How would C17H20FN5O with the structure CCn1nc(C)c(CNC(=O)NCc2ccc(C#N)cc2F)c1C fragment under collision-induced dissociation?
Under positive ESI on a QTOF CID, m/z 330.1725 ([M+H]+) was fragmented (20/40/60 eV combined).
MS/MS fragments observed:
68.050:43 97.077:81 109.076:590 123.092:26 125.108:322 137.108:999 152.082:40 180.114:367 330.173:676
CCS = 173.0
